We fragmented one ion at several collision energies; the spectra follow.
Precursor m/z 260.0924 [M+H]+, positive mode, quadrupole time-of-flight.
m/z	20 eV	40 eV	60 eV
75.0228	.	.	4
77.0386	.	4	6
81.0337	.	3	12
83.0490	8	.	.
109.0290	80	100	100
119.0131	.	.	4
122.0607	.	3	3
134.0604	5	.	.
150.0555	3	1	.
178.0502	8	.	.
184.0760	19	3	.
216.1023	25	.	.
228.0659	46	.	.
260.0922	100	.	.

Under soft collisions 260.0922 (C14H14NO4+) leads; under hard collisions 109.0290 (C6H5O2+) leads.
Question: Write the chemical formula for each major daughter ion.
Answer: 228.0659 C13H10NO3+, 216.1023 C13H14NO2+, 184.0760 C12H10NO+, 109.0290 C6H5O2+, 81.0337 C5H5O+
Question: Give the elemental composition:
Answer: C14H13NO4
Question: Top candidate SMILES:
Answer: COC(=O)c1ccc(NC(=O)c2occc2C)cc1
